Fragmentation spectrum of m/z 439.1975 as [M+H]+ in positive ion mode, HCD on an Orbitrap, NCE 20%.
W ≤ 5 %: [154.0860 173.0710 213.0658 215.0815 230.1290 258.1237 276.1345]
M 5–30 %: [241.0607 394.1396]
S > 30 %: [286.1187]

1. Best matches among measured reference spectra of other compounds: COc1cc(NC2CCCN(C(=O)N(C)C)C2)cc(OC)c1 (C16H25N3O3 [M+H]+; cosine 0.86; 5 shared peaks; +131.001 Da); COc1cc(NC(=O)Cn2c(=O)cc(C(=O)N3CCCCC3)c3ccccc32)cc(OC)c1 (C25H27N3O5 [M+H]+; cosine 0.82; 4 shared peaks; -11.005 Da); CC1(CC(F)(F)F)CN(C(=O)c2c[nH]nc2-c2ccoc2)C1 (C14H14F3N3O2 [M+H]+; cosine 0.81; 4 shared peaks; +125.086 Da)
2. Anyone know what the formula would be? C23H26N4O5
3. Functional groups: amide; methoxy; benzene ring
4. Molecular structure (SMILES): CCNC(=O)CCc1nc2ccccc2n(CC(=O)Nc2cc(OC)cc(OC)c2)c1=O
5. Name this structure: 3-(4-{[(3,5-DIMETHOXYPHENYL)CARBAMOYL]METHYL}-3-OXO-3,4-DIHYDROQUINOXALIN-2-YL)-N-ETHYLPROPANAMIDE
